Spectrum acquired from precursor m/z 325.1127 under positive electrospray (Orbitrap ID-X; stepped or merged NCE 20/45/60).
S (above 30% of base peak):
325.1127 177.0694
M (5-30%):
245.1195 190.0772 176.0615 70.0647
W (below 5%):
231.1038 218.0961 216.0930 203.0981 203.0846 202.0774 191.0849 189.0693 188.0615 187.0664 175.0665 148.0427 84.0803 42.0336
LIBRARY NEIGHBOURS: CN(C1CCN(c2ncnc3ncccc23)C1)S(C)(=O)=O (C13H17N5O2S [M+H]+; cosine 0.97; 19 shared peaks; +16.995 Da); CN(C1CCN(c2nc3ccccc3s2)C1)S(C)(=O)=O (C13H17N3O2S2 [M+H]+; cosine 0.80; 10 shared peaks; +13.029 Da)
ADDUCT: [M+H]+
FORMULA: C14H17FN4O2S
DIAGNOSTIC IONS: 70.0647 = pyrrolinium (proline/pyrrolidine immonium)
GROUPS: sulfonamide; benzene ring; pyrrolidine; pyrimidine; aryl fluoride
SMILES: N1(c2ncnc3ccc(F)cc23)CCC(N(C)S(C)(=O)=O)C1
